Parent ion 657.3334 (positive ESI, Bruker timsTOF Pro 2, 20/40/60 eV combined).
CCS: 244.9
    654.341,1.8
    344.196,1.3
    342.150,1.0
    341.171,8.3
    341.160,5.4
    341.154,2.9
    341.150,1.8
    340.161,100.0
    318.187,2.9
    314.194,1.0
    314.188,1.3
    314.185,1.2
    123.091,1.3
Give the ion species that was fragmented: [2M+Na]+
Empirical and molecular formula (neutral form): C15H22F3N3O
Which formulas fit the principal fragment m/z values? 340.161 C15H22F3N3NaO+
Report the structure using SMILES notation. Cn1cc(C(C)(C)C(=O)N2CCCC(CC(F)(F)F)C2)cn1
